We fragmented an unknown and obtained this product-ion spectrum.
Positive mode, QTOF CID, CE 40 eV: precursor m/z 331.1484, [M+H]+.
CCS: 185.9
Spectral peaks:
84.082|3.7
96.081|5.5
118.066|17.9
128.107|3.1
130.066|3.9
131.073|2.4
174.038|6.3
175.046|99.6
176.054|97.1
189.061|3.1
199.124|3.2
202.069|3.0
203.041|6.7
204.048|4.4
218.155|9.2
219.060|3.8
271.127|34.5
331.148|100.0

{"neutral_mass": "330.1402", "precursor_ion": "C18H23N2O2S+", "fragments": "271.127 C16H19N2S+; 176.054 C10H10NS+; 175.046 C10H9NS+", "diagnostic_ions": "84.082 = tetrahydropyridinium (piperidine type)", "formula": "C18H22N2O2S", "rdbe": "9", "groups": "amide, methoxy, pyridine, piperidine, thiophene", "name": "4-{5-[2-(methoxymethyl)piperidine-1-carbonyl]thiophen-2-yl}-3-methylpyridine", "smiles": "COCC1CCCCN1C(=O)c1ccc(-c2ccncc2C)s1"}
